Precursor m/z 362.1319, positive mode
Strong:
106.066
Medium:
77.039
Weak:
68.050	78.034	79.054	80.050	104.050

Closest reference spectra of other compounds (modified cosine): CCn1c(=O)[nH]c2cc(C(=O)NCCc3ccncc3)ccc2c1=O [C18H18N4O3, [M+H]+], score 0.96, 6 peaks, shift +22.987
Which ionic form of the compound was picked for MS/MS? [M+H]+
Monoisotopic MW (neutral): 361.1238
Which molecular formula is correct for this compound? C18H17F2N3O3
Precursor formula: C18H18F2N3O3+
MS2 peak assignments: 78.034 C5H4N+; 77.039 C6H5+
Informative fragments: 77.039 = phenyl
Count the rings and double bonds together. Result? 11
SMILES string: c12c(F)ccc(F)c1OC1CN(C(=O)NCCc3ccncc3)CC1O2
MS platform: Bruker timsTOF Pro 2
Collision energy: 60 eV
Collision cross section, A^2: 173.6
